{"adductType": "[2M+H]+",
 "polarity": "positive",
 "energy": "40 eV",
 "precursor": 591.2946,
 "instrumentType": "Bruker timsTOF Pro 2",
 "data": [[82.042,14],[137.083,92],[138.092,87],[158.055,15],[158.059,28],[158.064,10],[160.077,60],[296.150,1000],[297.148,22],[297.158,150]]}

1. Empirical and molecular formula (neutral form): C16H17N5O
2. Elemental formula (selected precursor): C32H35N10O2+
3. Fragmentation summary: 296.150 C16H18N5O+; 160.077 C10H10NO+; 137.083 C6H9N4+
4. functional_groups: tertiary amine, benzene ring
5. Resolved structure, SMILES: C1Cn2c(C)nnc2CN1Cc1coc(-c2ccccc2)n1
6. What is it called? 4-({3-methyl-5H,6H,7H,8H-[1,2,4]triazolo[4,3-a]pyrazin-7-yl}methyl)-2-phenyl-1,3-oxazole
